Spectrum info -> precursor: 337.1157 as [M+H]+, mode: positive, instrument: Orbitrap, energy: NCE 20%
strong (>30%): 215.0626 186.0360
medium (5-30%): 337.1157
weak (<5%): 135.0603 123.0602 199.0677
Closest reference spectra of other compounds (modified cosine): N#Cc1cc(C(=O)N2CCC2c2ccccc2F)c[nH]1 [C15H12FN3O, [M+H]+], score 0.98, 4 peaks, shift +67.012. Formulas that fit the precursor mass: C17H15F3N2O2 (-0.4 ppm), C12H18F6N2S (-3.2 ppm), C10H12F4N8O (+4.2 ppm), C12H18F2N4O3S (+4.9 ppm); 43 CHNOPSFCl formulas within 5 ppm. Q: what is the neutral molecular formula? C17H15F3N2O2. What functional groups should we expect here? amide; benzene ring; pyridine; aryl fluoride. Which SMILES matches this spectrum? O=C(c1ccc(OCC(F)F)nc1)N1CCC1c1cccc(F)c1.
